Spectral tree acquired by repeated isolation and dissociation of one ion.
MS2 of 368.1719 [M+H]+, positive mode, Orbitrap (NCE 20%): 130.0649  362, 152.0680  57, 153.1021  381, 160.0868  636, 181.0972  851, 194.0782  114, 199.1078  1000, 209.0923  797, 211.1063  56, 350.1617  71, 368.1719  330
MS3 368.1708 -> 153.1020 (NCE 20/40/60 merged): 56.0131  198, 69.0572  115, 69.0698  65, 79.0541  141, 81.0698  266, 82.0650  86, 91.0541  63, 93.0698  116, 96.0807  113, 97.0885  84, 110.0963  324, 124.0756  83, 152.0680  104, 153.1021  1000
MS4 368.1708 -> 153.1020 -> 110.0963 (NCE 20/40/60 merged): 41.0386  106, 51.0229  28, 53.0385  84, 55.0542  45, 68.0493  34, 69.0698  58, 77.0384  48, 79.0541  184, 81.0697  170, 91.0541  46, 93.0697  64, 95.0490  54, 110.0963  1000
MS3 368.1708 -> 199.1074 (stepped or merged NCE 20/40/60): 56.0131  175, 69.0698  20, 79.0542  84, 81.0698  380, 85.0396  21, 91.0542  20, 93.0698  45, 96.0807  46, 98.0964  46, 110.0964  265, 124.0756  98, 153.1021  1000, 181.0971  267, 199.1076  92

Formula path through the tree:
C19H22N5O3+ -(C11H9N3O2)-> C8H13N2O+ -(CHNO)-> C7H12N+
1. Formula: C19H21N5O3
2. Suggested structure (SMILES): O=C(CN1C(=O)NC2(CCCCC2)C1=O)Nc1cccc(-c2cn[nH]c2)c1
